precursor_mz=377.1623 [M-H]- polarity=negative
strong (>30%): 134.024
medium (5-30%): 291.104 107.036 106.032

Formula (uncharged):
C21H22N4O3
What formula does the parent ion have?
C21H21N4O3-
Substructures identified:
amide, benzene ring
2D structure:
CCNC(=O)COc1ccc(NC(=O)c2ccc3nc(C)c(C)nc3c2)cc1
Instrument:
Bruker timsTOF Pro 2
CE:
60 eV
Collision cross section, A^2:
219.6
